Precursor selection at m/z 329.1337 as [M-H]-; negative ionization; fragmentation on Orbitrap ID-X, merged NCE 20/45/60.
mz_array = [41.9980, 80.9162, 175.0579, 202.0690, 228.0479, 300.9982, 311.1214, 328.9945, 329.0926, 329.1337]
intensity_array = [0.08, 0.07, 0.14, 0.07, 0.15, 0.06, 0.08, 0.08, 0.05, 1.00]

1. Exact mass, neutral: 330.1402
2. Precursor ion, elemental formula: C18H21N2O2S-
3. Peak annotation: 311.1214 C18H19N2OS-; 228.0479 C13H10NOS-; 41.9980 CNO-
4. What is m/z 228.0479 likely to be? C13H10NOS-
5. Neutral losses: H2O (water) to 311.1214
6. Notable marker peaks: 41.9980 = cyanate
7. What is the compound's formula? C18H22N2O2S
8. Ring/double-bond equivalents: 9
9. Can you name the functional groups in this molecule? amide, benzene ring, thiophene
10. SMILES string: Cc1c(Cc2ccccc2)sc(NC(=O)C(C)(C)C)c1C(N)=O
